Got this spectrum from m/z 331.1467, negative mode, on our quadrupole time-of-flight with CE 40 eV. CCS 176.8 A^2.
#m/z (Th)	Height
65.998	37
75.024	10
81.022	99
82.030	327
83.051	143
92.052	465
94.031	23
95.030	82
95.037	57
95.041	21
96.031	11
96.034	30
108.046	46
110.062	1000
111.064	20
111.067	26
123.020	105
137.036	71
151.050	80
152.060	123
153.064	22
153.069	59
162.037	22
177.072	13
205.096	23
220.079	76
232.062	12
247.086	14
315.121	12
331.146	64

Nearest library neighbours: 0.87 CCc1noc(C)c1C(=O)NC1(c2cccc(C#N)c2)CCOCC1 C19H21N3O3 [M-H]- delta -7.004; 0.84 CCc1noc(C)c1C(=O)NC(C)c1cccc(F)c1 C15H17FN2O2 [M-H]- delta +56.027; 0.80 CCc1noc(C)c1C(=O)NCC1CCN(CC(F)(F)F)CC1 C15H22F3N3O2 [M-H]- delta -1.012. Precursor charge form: [M-H]-. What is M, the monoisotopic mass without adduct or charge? 332.1536. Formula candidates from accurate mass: C18H21FN2O3 (+1.1 ppm), C14H20N8S (+2.4 ppm), C13H22ClFN6O (+3.6 ppm), C12H23F3N2O5 (-5.8 ppm); 51 CHNOPSFCl formulas within 10 ppm. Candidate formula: C18H21FN2O3. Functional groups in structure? amide; benzene ring; aryl fluoride. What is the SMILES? CCc1noc(C)c1C(=O)NC1(c2cccc(F)c2)CCOCC1.
